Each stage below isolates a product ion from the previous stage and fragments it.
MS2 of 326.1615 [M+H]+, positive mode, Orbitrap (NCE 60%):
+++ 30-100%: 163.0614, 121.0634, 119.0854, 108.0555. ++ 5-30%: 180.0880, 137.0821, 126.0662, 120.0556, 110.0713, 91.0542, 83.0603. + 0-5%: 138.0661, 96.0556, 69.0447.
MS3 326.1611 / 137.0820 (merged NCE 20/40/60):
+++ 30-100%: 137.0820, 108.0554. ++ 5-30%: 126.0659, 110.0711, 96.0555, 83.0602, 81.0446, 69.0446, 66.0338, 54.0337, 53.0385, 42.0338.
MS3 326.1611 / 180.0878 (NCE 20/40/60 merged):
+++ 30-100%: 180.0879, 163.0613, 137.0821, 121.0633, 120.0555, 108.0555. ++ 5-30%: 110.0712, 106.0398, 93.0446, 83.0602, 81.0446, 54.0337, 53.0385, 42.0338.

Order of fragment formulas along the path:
C17H20N5O2+, minus C11H11NO2 gives C6H9N4+
C17H20N5O2+, minus C10H10O gives C7H10N5O+
Formula: C17H19N5O2
Smiles: Cc1cc(-c2nnc(NC(=O)Cc3ccc(C)c(C)c3)o2)n(C)n1
